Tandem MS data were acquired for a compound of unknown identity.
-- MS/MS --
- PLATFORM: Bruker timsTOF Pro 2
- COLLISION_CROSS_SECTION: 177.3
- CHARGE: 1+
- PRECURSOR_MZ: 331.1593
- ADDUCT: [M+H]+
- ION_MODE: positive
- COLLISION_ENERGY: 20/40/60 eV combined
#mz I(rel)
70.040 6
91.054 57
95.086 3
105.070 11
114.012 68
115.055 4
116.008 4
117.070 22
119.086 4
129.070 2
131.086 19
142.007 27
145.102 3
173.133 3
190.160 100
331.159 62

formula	C17H22N4OS
smiles	CCC(c1ccccc1)C1CCCN1C(=O)CSc1nnc[nH]1
